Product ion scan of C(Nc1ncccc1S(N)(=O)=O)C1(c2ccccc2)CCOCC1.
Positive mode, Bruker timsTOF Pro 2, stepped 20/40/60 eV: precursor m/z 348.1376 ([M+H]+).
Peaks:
91.0546 -> 61 [C7H7+] | 93.0451 -> 9 [C5H5N2+] | 115.0549 -> 8 [C9H7+] | 117.0704 -> 7 [C9H9+] | 128.0627 -> 15 [C10H8+] | 129.0704 -> 61 [C10H9+] | 131.0862 -> 18 [C10H11+] | 142.0783 -> 8 [C11H10+] | 157.0073 -> 7 [C5H5N2O2S+] | 157.1018 -> 23 [C12H13+]
174.0341 -> 35 | 348.1382 -> 100 [C17H22N3O3S+]
Collision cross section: 176.6
